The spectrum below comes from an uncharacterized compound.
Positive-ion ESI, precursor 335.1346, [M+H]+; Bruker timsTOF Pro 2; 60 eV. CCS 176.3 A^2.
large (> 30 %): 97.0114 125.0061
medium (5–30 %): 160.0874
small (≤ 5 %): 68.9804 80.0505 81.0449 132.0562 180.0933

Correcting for [M+H]+, the parent compound comes out at 335.1346 - 1.0073 = 334.1273 Da.
Searched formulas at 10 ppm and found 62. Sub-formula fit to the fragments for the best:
C13H20F2N4O2S -0.5 ppm, 100%
C18H23ClN2S +0.8 ppm, 100%
C16H19FN4OS +2.9 ppm, 100%
C16H22N4S2 -3.8 ppm, 100%
C19H18N4S +6.3 ppm, 100%
Candidates C16H19FN4OS and C16H22N4S2 share identical fragment coverage; final call C16H19FN4OS (+2.9 ppm, RDBE 9).
So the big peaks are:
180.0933 C9H11FN3+, loss of C7H9NOS
160.0874 C9H10N3+, loss of C7H10FNOS
125.0061 C6H5OS+, loss of C10H15FN4
Identity: N-{[(2S,4S)-4-fluoro-1-(pyridazin-3-yl)pyrrolidin-2-yl]methyl}-N,4-dimethylthiophene-3-carboxamide, C16H19FN4OS, structure Cc1cscc1C(=O)N(C)CC1CC(F)CN1c1cccnn1.
